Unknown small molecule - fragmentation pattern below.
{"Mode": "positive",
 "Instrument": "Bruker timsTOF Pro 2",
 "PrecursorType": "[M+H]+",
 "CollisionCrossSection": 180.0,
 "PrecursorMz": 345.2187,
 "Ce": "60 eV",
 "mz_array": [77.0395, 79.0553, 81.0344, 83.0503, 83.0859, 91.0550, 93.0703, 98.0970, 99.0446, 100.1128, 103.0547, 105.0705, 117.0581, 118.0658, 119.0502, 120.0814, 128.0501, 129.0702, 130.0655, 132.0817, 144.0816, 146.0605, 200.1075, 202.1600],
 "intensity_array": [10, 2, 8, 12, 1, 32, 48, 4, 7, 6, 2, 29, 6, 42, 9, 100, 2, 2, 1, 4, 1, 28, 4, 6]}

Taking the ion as [M+H]+, the neutral mass is 345.2187 - 1.0073 = 344.2114 Da.
Candidates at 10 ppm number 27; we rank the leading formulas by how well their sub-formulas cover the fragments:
C20H28N2O3 +4.2 ppm, 96%
C14H29N6O2P +7.2 ppm, 88%
C13H25FN8O2 +8.6 ppm, 86%
Chosen: C20H28N2O3. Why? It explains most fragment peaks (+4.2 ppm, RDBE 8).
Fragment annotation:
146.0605 C9H8NO+, loss of C11H21NO2
120.0814 C8H10N+, loss of C12H19NO3
118.0658 C8H8N+, loss of C12H21NO3
105.0705 C8H9+, loss of C12H20N2O3
93.0703 C7H9+, loss of C13H20N2O3
91.0550 C7H7+, loss of C13H22N2O3; benzyl/tropylium
83.0503 C5H7O+, loss of C15H22N2O2
The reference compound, c1(CNC(=O)C2(C(=O)O)CCC2)ccccc1CN1CCCCC1C, has the formula C20H28N2O3.
